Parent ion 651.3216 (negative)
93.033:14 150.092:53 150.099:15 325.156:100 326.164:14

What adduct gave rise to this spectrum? [2M-H]-. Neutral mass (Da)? 326.1630. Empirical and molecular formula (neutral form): C19H22N2O3. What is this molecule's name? 1-[1-(3-hydroxyphenyl)ethyl]-1-methyl-3-(5-methyl-2,3-dihydro-1-benzofuran-3-yl)urea. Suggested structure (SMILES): Cc1ccc2c(c1)C(NC(=O)N(C)C(C)c1cccc(O)c1)CO2. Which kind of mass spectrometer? Bruker timsTOF Pro 2. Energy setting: stepped 20/40/60 eV. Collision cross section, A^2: 246.2.
